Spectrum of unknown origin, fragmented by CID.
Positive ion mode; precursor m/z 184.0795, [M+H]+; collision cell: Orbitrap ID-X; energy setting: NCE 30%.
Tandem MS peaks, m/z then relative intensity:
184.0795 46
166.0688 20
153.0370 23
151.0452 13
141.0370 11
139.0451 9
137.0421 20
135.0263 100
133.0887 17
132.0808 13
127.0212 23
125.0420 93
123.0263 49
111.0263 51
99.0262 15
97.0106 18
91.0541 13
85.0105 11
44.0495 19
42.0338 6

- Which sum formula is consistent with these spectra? C9H13NOS
- Substructure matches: secondary amine; thiophene
- SMILES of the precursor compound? CNCC1OCCc2ccsc21
- State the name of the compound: Ulotaront
